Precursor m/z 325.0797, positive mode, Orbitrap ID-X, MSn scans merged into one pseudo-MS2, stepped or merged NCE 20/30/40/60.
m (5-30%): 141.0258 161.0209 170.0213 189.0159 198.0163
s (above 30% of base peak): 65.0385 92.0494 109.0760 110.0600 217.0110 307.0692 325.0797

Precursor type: [M+H]+
Molecular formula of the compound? C15H11F3N2O3
What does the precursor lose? H2O (water) to 307.0692
In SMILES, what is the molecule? OC(=O)c1cc(C(F)(F)F)ccc1C(=O)Nc1cccc(C)n1
